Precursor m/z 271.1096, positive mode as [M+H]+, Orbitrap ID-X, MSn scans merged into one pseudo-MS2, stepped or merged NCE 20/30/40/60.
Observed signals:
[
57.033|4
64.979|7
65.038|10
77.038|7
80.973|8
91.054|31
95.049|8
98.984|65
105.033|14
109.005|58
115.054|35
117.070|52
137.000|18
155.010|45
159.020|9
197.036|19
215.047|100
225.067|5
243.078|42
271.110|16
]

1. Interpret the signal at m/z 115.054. C9H7+
2. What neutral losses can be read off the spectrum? C2H4 (ethylene) to 243.078
3. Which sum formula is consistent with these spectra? C13H19O4P
4. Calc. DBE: 5
5. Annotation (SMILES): CCOP(=O)(OCC)C(C)C(=O)c1ccccc1
